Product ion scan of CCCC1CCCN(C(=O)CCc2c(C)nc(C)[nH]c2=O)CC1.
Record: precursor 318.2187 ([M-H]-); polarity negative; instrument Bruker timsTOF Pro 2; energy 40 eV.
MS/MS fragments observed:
> 135.0556 ; intensité 15 (C7H7N2O-)
> 136.0633 ; intensité 32 (C7H8N2O-)
> 149.0718 ; intensité 73 (C8H9N2O-)
> 162.0432 ; intensité 31 (C8H6N2O2-)
> 175.0494 ; intensité 8 (C9H7N2O2-)
> 177.0668 ; intensité 100 (C9H9N2O2-)
> 318.2149 ; intensité 5 (C18H28N3O2-)
